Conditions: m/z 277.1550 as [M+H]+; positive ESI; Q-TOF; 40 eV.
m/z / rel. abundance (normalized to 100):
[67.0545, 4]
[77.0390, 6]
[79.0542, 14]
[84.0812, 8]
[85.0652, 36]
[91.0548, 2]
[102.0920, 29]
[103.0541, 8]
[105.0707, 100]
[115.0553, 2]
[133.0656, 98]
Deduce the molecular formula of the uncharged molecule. C15H20N2O3
Structure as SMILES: O=C(NCC1CCCO1)NC1CCOc2ccccc21
